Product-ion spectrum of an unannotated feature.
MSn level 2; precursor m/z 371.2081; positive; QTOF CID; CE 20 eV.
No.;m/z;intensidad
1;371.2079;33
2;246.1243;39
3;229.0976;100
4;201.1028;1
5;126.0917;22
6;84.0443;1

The [M+H]+ assignment implies a neutral mass of 371.2081 - 1.0073 = 370.2008 Da.
At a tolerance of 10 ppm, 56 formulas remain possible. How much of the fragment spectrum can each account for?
C12H28ClFN8O2 +0.1 ppm, 100%
C20H26N4O3 +0.9 ppm, 100%
C13H26N10OS -1.0 ppm, 100%
Coverage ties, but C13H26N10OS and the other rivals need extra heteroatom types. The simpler C20H26N4O3 is right (+0.9 ppm; RDBE 10).
Fragment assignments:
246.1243 C13H16N3O2+, loss of C7H11NO
229.0976 C13H13N2O2+, loss of C7H14N2O
126.0917 C7H12NO+, loss of C13H15N3O2
Fragment-to-structure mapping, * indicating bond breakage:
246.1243 *NC(=O)c1nn(-c2ccccc2)cc1OCCC
229.0976 *C(=O)c1nn(-c2ccccc2)cc1OCCC
126.0917 *C1CC(=O)N(C(C)C)C1
Annotation: n1(-c2ccccc2)cc(OCCC)c(C(=O)NC2CC(=O)N(C(C)C)C2)n1, C20H26N4O3
